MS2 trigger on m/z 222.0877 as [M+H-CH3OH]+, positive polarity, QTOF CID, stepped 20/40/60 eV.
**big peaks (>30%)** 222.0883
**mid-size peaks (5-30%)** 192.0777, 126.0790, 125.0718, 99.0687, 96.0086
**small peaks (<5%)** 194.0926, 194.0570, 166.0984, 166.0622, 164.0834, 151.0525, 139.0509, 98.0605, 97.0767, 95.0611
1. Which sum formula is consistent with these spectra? C11H15N3O4
2. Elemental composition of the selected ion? C10H12N3O3+
3. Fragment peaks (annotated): 194.0570 C8H8N3O3+, 192.0777 C9H10N3O2+, 139.0509 C6H7N2O2+, 126.0790 C6H10N2O+, 125.0718 C6H9N2O+, 99.0687 C5H9NO+, 98.0605 C5H8NO+, 96.0086 C4H2NO2+
4. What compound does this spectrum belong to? 1-(2-methoxyethyl)-4-(1,2-oxazole-3-carbonyl)piperazin-2-one
5. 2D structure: COCCN1CCN(C(=O)c2ccon2)CC1=O
